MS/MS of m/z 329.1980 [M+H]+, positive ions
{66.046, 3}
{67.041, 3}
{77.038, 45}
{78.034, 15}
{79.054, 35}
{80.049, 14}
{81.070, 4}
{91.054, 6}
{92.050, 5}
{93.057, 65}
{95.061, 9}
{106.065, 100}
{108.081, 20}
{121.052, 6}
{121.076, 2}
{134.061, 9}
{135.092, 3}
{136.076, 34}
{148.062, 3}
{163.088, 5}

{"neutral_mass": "328.1899", "candidate_formulas": "C13H27F3N4S (-0.4 ppm), C18H24N4O2 (+2.4 ppm), C17H29ClN2O2 (-3.1 ppm), C15H28ClF3N2 (+4.3 ppm), C11H29FN6S2 (+8.6 ppm); 30 CHNOPSFCl formulas within 10 ppm", "formula": "C18H24N4O2", "fragments": "136.076 C8H10NO+, 106.065 C7H8N+, 93.057 C6H7N+, 79.054 C6H7+, 77.038 C6H5+", "smiles": "CCc1cncc(C(=O)N2CC(COC)C(c3cnn(C)c3)C2)c1", "instrument": "Bruker timsTOF Pro 2", "collision_energy": "60 eV", "ccs": "187.6"}
